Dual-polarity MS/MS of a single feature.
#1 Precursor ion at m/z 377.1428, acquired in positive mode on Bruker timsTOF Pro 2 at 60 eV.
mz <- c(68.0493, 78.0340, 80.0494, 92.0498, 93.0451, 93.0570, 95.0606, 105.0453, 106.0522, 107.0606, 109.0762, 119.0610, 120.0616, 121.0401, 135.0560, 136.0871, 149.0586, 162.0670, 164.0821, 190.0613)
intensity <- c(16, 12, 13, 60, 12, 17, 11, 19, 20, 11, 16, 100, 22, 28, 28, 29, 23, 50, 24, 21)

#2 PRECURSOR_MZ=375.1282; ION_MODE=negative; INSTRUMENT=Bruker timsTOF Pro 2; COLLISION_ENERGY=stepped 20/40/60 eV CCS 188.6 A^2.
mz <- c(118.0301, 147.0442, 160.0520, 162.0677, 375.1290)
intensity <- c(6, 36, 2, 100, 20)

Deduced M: 376.1355 from 377.1428 as [M+H]+; 376.1355 from 375.1282 as [M-H]-.
FORMULA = C18H18F2N4O3
FRAGMENTS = from the [M+H]+ precursor, 190.0613 C9H8N3O2+; 164.0821 C8H10N3O+; 149.0586 C9H9O2+; 136.0871 C7H10N3+; 92.0498 C6H6N+
SMILES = Cn1nc(-c2ccco2)cc1NC(=O)NCc1cccc(OCC(F)F)c1
